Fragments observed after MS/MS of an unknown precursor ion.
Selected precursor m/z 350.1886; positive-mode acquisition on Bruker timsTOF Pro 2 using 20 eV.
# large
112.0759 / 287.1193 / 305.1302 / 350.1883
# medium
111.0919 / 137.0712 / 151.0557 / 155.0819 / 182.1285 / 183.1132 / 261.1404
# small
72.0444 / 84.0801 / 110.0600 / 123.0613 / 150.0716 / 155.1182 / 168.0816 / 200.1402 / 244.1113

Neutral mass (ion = [M+H]+): 350.1886 - 1.0073 = 349.1813 Da.
Accurate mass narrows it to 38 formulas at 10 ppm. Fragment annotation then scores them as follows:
C20H28ClNO2 +1.3 ppm, 62%
C11H24FN9OS +1.3 ppm, 71%
C19H28NO3P +1.8 ppm, 62%
C18H24FN3O3 +3.3 ppm, 84%
C12H25FN7O2P +6.3 ppm, 66%
Selected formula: C18H24FN3O3 (error +3.3 ppm, RDBE 8).
Key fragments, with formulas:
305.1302 C16H18FN2O3+, loss of dimethylamine or ethylamine (C2H7N)
287.1193 C16H16FN2O2+, loss of C2H9NO
183.1132 C9H15N2O2+, loss of C9H10FNO
155.0819 C7H11N2O2+, loss of C11H14FNO
137.0712 C7H9N2O+, loss of C11H16FNO2
112.0759 C6H10NO+, loss of C12H15FN2O2
111.0919 C6H11N2+, loss of C12H14FNO3
The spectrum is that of N4-[3-(2-fluorophenyl)oxetan-3-yl]-N1,N1-dimethylpiperidine-1,4-dicarboxamide, C18H24FN3O3, SMILES CN(C)C(=O)N1CCC(C(=O)NC2(c3ccccc3F)COC2)CC1.
